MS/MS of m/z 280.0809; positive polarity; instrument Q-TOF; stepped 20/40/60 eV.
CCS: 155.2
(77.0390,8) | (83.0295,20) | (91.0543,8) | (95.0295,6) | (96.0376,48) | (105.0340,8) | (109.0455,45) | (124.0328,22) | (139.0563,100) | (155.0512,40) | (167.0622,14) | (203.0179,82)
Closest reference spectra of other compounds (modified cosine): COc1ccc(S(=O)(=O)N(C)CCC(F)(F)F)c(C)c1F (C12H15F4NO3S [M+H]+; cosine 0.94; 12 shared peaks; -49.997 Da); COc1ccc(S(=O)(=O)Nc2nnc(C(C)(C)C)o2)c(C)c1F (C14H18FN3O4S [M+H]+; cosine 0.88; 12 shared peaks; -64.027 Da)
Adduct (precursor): [M+H]+
Which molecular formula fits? C11H15F2NO3S
Major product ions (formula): 203.0179 C8H8FO3S+, 91.0543 C7H7+, 77.0390 C6H5+
functional_groups: methoxy, sulfonamide, benzene ring, aryl fluoride
Report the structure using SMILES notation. COc1ccc(S(=O)(=O)NCCCF)c(C)c1F
